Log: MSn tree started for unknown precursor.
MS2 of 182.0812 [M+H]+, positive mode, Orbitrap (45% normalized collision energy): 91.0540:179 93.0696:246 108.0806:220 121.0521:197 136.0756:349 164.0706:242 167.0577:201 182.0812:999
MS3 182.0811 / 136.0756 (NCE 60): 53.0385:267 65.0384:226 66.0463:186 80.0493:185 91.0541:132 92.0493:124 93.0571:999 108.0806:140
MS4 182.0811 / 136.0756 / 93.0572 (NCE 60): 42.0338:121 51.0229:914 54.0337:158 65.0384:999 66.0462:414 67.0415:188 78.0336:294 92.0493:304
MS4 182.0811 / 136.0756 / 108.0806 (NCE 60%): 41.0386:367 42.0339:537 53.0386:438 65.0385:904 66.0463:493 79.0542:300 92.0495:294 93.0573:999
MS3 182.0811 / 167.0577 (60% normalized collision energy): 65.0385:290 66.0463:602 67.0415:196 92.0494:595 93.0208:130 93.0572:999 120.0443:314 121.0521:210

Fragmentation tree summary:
C9H12NO3+, minus CH2O2 gives C8H10NO+, minus C2H3O gives C6H7N+
C9H12NO3+, minus CH2O2 gives C8H10NO+, minus CO gives C7H10N+
C9H12NO3+, minus CH3 gives C8H9NO3+
1. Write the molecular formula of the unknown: C9H11NO3
2. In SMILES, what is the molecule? c1(C(=O)O)ccc(C(C)C)[nH]c1=O
